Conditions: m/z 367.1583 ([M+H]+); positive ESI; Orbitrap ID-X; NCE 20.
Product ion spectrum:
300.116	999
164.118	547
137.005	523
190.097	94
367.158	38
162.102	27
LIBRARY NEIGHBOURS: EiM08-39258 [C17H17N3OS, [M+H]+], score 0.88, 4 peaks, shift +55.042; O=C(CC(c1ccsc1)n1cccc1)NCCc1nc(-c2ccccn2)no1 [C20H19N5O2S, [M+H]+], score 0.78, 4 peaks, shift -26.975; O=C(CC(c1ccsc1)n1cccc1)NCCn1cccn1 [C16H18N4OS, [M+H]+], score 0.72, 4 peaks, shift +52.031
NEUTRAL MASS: 366.1514
CANDIDATE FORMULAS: C20H22N4OS (-1.1 ppm), C14H25Cl2FN6 (+2.3 ppm), C17H28F2O2S2 (+3.1 ppm), C17H23FN4O2S (-4.2 ppm); 41 CHNOPSFCl formulas within 5 ppm
FORMULA: C20H22N4OS
FRAGMENTS: 300.116 C16H18N3OS+; 190.097 C10H12N3O+; 164.118 C9H14N3+; 137.005 C7H5OS+
SMILES: O=C(CC(c1cccs1)n1cccc1)N1CCN(c2ccccn2)CC1
